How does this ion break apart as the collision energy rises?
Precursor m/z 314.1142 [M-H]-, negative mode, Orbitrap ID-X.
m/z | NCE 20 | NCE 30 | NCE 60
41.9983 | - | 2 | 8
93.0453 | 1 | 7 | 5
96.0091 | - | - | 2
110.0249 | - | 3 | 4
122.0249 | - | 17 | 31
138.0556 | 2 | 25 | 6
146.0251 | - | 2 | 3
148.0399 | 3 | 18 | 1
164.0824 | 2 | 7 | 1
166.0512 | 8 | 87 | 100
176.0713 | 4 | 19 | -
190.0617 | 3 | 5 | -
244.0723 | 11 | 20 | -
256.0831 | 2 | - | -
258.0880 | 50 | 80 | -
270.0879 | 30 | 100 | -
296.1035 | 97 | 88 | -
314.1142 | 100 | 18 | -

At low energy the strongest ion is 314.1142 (C16H16N3O4-), but at high energy 166.0512 (C8H8NO3-) outgrows it.
formula: C16H17N3O4
smiles: C1CC2OC1C1C(=O)N(C(C)C(=O)Nc3ccncc3)C(=O)C21
